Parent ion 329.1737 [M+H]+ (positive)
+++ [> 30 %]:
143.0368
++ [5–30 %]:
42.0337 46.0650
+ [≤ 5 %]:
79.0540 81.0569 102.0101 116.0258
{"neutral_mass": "328.1666", "formula": "C15H25ClN4O2", "fragments": "143.0368 C6H8ClN2+; 46.0650 C2H8N+; 42.0337 C2H4N+", "groups": "amide, pyrazole, aryl chloride", "smiles": "Cc1nn(CC(=O)NC(CC(C)C)C(=O)N(C)C)c(C)c1Cl", "instrument": "Orbitrap ID-X", "collision_energy": "NCE 60"}
